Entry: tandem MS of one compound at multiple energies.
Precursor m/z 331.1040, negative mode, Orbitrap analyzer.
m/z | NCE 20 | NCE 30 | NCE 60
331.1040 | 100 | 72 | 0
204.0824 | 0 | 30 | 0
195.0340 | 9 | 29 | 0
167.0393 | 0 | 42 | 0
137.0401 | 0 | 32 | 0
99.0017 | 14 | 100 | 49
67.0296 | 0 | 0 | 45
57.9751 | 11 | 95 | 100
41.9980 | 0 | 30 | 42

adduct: [M-H]-
formula: C16H17FN4OS
name: 1-(4-Fluorophenyl)-N-[1-(5-methyl-1,3,4-thiadiazol-2-yl)azetidin-3-yl]cyclopropane-1-carboxamide
smiles: n1nc(N2CC(NC(=O)C3(c4ccc(F)cc4)CC3)C2)sc1C
